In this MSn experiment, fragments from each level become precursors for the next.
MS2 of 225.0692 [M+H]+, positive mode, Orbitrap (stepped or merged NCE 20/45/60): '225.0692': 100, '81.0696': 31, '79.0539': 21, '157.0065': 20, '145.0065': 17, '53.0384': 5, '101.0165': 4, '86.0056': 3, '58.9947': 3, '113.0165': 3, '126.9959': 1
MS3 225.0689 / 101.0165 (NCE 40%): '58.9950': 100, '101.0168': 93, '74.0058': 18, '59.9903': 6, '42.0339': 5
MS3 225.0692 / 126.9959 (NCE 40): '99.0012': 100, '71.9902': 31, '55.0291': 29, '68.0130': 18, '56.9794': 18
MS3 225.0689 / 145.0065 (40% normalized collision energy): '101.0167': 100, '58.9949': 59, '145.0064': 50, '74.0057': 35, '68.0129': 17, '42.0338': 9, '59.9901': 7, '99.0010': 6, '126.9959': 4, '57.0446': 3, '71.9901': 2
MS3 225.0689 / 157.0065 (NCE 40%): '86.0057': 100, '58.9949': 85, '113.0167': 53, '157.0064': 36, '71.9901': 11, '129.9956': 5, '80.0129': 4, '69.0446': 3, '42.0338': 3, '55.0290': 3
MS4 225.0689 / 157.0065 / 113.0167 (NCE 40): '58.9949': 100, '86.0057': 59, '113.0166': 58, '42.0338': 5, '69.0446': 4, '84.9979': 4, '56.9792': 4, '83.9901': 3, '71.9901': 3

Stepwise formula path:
C10H13N2O2S+, minus C7H8O2 gives C3H5N2S+
C10H13N2O2S+, minus C6H10O gives C4H3N2OS+
C10H13N2O2S+, minus C6H8 gives C4H5N2O2S+
C10H13N2O2S+, minus C5H8 gives C5H5N2O2S+, minus CO2 gives C4H5N2S+
Question: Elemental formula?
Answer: C10H12N2O2S
Question: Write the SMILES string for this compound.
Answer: O=C(O)c1cnc(N2CC3CCC2C3)s1
